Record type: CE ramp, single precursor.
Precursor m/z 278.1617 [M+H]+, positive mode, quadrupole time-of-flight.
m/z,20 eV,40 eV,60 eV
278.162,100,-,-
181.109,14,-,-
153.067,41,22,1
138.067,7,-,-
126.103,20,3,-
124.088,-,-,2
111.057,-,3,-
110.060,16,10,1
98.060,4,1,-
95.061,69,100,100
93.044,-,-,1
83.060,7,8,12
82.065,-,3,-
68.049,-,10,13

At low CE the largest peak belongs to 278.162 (C13H20N5O2+); by high CE, 95.061 (C5H7N2+) is largest.
{"formula": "C13H19N5O2", "smiles": "Cc1noc(C)c1CNC(=O)N(C)Cc1cnn(C)c1", "name": "1-[(3,5-dimethyl-1,2-oxazol-4-yl)methyl]-3-methyl-3-[(1-methyl-1H-pyrazol-4-yl)methyl]urea"}
